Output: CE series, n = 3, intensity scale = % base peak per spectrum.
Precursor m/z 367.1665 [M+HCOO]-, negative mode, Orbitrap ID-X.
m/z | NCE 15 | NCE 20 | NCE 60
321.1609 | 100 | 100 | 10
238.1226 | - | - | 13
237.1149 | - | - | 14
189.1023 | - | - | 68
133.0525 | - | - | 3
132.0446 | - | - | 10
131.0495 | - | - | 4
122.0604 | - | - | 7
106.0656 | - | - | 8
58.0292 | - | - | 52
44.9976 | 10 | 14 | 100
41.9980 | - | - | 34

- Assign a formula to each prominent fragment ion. 321.1609 C20H21N2O2-, 238.1226 C16H16NO-, 189.1023 C11H13N2O-, 132.0446 C8H6NO-, 58.0292 C2H4NO-, 41.9980 CNO-
- Molecular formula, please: C20H22N2O2
- Annotated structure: O=C(CCc1ccccc1)Nc1ccc(CC(=O)NC2CC2)cc1
